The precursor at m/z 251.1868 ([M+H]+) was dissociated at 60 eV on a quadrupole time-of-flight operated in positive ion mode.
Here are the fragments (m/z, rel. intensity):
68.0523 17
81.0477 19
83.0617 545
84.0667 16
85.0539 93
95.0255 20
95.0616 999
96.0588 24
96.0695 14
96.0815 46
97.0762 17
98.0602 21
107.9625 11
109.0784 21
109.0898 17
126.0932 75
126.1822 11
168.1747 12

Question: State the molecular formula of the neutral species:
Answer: C13H22N4O
Question: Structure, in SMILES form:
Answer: Cn1cncc1CNCC1CN(C2CC2)CCO1
